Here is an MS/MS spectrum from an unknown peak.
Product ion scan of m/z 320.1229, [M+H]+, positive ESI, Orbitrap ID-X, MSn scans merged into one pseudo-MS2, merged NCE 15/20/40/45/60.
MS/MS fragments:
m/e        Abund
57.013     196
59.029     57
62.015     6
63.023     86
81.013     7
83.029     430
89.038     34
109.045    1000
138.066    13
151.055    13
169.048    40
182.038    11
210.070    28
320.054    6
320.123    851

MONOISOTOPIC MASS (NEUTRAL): 319.1155
Determine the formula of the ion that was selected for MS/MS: C16H19FN3OS+
Interpreted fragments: 109.045 C7H6F+; 89.038 C7H5+
How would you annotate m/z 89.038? C7H5+
Determine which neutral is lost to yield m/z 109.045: C9H13N3OS
Diagnostic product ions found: 109.045 = fluorobenzyl
Which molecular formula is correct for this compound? C16H18FN3OS
RDB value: 9
Groups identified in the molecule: thioether, benzene ring, pyrimidine, aryl fluoride
What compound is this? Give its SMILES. Cc1cc(=O)n(Cc2cccc(F)c2)c(N2CCSCC2)n1
